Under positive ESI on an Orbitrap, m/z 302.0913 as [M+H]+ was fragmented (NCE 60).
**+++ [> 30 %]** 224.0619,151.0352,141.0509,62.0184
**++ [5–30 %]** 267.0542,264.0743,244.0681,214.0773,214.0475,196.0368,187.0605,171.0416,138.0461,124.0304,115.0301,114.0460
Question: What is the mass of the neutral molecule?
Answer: 301.0838
Question: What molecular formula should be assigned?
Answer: C13H11F4N3O
Question: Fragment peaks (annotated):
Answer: 264.0743 C13H9F3N3+, 151.0352 C9H5F2+, 141.0509 C8H7F2+
